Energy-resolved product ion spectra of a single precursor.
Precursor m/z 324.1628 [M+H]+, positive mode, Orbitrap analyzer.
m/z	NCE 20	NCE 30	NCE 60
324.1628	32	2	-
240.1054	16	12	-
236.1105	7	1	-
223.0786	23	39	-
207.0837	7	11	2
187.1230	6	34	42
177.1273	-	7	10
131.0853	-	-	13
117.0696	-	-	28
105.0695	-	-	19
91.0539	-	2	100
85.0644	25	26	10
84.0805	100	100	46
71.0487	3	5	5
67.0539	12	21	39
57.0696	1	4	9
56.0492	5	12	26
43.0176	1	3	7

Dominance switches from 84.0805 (C5H10N+) to 91.0539 (C7H7+) across the collision energy range.
- Which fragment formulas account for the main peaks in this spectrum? 240.1054 C12H18NO2S+; 223.0786 C12H15O2S+; 207.0837 C12H15OS+; 131.0853 C10H11+; 117.0696 C9H9+; 105.0695 C8H9+; 91.0539 C7H7+; 85.0644 C5H9O+
- Which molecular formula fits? C17H25NO3S
- What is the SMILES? O=S(=O)(NCC1CCCO1)c1ccc(C2CCCCC2)cc1
- Name: 4-cyclohexyl-N-(tetrahydro-2-furanylmethyl)benzenesulfonamide
